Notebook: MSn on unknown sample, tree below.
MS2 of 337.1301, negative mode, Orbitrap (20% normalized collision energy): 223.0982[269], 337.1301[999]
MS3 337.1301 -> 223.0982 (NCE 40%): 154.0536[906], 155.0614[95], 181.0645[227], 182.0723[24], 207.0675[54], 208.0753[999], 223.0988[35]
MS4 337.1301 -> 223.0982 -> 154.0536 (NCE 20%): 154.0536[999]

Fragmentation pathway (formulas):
C18H17N4O3- -(C5H6O3)-> C13H11N4-
How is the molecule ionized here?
[M-H]-
Candidate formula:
C18H18N4O3
Annotation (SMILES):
c1ccccc1-n1nc(C)c2cc(NC(=O)C3(O)CCOC3)cnc21
